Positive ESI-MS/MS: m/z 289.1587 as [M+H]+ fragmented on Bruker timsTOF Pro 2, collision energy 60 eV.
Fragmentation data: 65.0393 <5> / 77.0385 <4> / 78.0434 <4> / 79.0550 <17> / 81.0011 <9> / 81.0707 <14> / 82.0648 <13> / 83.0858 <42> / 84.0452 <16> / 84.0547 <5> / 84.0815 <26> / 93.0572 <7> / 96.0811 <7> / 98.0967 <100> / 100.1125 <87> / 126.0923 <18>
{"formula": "C13H24N2O3S", "smiles": "CCC1CCN(C(=O)NCC2(CS(C)(=O)=O)CC2)C1", "name": "3-ethyl-N-{[1-(methanesulfonylmethyl)cyclopropyl]methyl}pyrrolidine-1-carboxamide"}
